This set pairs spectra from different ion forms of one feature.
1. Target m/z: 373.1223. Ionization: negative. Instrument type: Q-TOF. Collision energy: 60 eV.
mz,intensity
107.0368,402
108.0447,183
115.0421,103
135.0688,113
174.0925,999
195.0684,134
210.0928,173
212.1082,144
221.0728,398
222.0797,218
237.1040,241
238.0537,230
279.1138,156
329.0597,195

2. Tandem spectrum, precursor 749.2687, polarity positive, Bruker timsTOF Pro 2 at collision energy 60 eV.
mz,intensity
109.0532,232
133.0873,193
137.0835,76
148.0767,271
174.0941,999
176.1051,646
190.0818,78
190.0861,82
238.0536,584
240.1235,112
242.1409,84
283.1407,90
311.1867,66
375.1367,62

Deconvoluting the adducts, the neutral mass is 374.1296 from 373.1223 as [M-H]-; 374.1307 from 749.2687 as [2M+H]+.
Question: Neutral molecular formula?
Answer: C19H22N2O4S
Question: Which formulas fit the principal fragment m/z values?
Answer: from the [2M+H]+ precursor, 238.0536 C11H12NO3S+, 176.1051 C11H14NO+, 148.0767 C9H10NO+
Question: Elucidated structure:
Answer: CCOc1cccc(NS(=O)(=O)c2ccc3c(c2)CC(C)N3C(C)=O)c1
